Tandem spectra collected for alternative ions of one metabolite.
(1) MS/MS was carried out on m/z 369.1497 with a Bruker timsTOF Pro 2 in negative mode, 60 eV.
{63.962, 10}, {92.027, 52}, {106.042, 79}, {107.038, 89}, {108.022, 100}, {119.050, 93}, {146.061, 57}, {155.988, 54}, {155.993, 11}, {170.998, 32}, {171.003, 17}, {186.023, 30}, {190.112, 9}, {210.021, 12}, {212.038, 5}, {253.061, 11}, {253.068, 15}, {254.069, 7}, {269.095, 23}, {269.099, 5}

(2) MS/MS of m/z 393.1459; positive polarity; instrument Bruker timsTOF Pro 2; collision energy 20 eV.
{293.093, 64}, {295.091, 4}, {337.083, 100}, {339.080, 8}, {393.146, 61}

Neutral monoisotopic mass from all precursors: 370.1570 from 369.1497 as [M-H]-, 370.1567 from 393.1459 as [M+Na]+.
1. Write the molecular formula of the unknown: C17H26N2O5S
2. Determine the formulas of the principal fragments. from the [M+Na]+ precursor, 337.083 C13H18N2NaO5S+, 293.093 C12H18N2NaO3S+
3. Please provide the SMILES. COc1ccc(S(=O)(=O)NC2CCN(C(=O)OC(C)(C)C)CC2)cc1
